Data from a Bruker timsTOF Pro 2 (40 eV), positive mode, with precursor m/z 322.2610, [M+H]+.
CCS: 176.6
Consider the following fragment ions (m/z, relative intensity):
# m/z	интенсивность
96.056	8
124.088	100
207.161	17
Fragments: 207.161 C11H19N4+, 124.088 C6H10N3+, 96.056 C4H6N3+
Formula: C17H31N5O
Smiles: CCn1nc(C)c(CN2CCCC2CN2CC(C)OC(C)C2)n1
